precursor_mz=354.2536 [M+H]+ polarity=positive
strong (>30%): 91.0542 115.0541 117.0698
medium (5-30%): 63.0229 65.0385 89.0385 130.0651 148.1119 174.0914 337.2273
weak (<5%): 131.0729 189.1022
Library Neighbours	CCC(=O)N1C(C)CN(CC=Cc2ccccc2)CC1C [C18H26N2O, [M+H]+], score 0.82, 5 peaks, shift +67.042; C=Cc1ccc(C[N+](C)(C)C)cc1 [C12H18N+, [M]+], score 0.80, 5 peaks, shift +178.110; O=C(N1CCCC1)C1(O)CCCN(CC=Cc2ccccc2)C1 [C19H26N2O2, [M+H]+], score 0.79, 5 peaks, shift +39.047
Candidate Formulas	C22H31N3O (-1.1 ppm), C14H33ClFN7 (-1.9 ppm), C17H31F4N3 (+2.6 ppm), C15H28FN9 (+3.3 ppm); 7 CHNOPSFCl formulas within 5 ppm
Formula	C22H31N3O
Precursor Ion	C22H32N3O+
Diagnostic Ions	91.0542 = benzyl/tropylium
Smiles	C(=O)(NCC1(N)C2CC3CC(C2)CC1C3)N(C)C1Cc2ccccc2C1
Instrument	Orbitrap ID-X, MSn scans merged into one pseudo-MS2
Collision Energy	merged NCE 20/30/40/60
